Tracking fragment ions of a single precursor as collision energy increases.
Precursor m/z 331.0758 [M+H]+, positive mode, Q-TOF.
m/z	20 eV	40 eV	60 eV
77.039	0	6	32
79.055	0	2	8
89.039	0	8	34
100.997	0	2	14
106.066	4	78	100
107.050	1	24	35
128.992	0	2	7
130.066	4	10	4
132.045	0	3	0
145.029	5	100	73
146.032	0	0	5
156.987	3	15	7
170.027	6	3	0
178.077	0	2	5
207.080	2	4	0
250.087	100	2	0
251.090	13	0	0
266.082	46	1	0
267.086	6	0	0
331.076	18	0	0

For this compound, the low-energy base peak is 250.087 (C16H12NO2+) and the high-energy base peak is 106.066 (C7H8N+).
Which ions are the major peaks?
250.087 C16H12NO2+, 145.029 C9H5O2+, 106.066 C7H8N+, 89.039 C7H5+, 77.039 C6H5+
Predicted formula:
C16H14N2O4S
Structure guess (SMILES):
NS(=O)(=O)c1ccc(CNC(=O)c2cc3ccccc3o2)cc1
